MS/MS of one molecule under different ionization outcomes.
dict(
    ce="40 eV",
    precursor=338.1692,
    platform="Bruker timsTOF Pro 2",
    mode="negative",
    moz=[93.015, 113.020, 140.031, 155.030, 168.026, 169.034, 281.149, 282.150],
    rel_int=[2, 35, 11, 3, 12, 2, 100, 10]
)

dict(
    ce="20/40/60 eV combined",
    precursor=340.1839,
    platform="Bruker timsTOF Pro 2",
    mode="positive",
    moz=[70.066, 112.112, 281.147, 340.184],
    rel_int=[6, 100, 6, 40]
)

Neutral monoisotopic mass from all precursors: 339.1765 from 338.1692 as [M-H]-, 339.1766 from 340.1839 as [M+H]+.
- Neutral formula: C17H23F2N3O2
- Give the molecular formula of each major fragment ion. from the [M-H]- precursor, 281.149 C15H19F2N2O-; 168.026 C8H4F2NO-; 140.031 C7H4F2N-; 113.020 C6H3F2-
- Give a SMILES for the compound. CNC(=O)C(NC(=O)CN1CCC(C)CC1)c1ccc(F)c(F)c1
